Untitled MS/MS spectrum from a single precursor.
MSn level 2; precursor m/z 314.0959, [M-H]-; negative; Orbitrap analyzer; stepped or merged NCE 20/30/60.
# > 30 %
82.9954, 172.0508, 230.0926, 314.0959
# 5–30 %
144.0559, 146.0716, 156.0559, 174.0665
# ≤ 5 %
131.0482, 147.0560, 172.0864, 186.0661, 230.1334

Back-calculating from [M-H]-, 314.0959 + 1.0073 yields a neutral mass of 315.1032 Da.
24 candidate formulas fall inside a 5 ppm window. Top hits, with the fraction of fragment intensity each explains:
C13H15F2N3O4 +0.4 ppm, 86%
C9H14FN9OS +1.8 ppm, 99%
C16H17N3O2S -3.1 ppm, 99%
C8H19ClFN7OS -4.0 ppm, 91%
Coverage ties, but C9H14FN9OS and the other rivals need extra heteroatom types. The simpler C16H17N3O2S is right (-3.1 ppm; RDBE 10).
Taking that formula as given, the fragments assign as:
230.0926 C12H12N3O2-, loss of C4H4S
174.0665 C9H8N3O-, loss of C7H8OS
172.0508 C9H6N3O-, loss of C7H10OS
156.0559 C9H6N3-, loss of C7H10O2S
146.0716 C8H8N3-, loss of C8H8O2S
144.0559 C8H6N3-, loss of C8H10O2S
82.9954 C4H3S-, loss of C12H13N3O2
Substructures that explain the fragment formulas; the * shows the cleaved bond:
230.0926 *C(=O)Cn1c(NCCCO)nc2ccccc21
174.0665 *Nc1nc2ccccc2n1CC(*)=O
172.0508 *Nc1nc2ccccc2n1CC(*)=O
82.9954 *c1cccs1
It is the C16H17N3O2S compound drawn as O=C(Cn1c(NCCCO)nc2ccccc21)c1cccs1.
